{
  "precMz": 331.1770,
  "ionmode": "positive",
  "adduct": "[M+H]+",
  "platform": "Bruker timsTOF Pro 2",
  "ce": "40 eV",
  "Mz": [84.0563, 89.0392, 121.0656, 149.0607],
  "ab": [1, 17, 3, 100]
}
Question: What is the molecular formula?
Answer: C17H22N4O3
Question: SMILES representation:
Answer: COCc1ccc(C(=O)N2CC(OC)CC2c2nncn2C)cc1
